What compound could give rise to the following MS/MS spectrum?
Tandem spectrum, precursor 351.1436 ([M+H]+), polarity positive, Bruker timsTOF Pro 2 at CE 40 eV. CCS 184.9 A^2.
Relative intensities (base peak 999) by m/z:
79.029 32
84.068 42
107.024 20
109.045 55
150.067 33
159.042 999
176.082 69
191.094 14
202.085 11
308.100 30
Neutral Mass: 350.1354
Formula: C17H17F3N4O
Rdbe: 10
Groups: amide, tertiary amine, benzene ring, piperazine, trifluoromethyl
Smiles: O=C(c1cnccn1)N1CCN(Cc2ccc(C(F)(F)F)cc2)CC1
